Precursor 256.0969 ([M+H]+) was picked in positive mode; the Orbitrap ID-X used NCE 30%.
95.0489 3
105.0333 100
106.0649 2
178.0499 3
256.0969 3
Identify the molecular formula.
C15H13NO3
Into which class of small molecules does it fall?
Carbonyl compounds
Tentative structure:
c1(C(=O)c2ccc3n2CCC3C(=O)O)ccccc1
Compound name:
Ketorolac
